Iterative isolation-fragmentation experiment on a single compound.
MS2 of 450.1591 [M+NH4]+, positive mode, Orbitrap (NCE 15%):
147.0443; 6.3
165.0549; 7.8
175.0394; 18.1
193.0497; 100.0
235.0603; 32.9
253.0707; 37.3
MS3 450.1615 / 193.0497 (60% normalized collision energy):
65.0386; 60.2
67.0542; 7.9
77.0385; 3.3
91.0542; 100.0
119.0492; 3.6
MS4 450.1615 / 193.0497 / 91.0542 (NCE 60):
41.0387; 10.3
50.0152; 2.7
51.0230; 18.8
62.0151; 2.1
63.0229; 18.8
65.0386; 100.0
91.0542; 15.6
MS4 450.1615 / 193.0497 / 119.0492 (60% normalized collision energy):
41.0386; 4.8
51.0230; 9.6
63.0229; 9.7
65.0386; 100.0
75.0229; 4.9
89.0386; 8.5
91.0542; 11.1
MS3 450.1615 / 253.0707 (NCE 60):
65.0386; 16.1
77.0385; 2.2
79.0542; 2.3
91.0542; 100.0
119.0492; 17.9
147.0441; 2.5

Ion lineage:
C18H28NO12+, minus C8H19NO8 gives C10H9O4+, minus C3H2O4 gives C7H7+
C18H28NO12+, minus C8H19NO8 gives C10H9O4+, minus C2H2O3 gives C8H7O+
C18H28NO12+, minus C6H15NO6 gives C12H13O6+
1. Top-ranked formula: C18H24O12
2. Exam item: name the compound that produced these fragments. Asperulosidic acid
3. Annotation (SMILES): CC(=O)OCC1=CC(O)C2C(C(=O)O)=COC(OC3OC(CO)C(O)C(O)C3O)C12
4. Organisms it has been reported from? Morinda citrifolia, Morinda elliptica and 23 more
